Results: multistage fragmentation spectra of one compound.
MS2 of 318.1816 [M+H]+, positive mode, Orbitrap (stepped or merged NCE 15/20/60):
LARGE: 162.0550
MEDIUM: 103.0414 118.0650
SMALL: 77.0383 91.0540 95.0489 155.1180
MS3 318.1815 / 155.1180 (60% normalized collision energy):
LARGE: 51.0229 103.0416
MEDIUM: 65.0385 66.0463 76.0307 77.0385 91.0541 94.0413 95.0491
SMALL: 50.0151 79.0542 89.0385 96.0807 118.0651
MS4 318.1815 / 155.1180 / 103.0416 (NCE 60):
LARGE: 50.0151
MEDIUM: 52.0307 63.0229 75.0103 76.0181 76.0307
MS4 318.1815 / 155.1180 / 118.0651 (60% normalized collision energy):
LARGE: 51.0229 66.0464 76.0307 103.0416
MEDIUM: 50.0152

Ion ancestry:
C17H24N3O3+, minus C9H9NO2 gives C8H15N2O+, minus CH10NO gives C7H5N+
C17H24N3O3+, minus C9H9NO2 gives C8H15N2O+, minus H7NO gives C8H8N+
Q: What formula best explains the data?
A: C17H23N3O3
Q: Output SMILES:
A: CC(=O)NC1CCC(NCc2ccc3c(c2)oc(=O)n3C)CC1
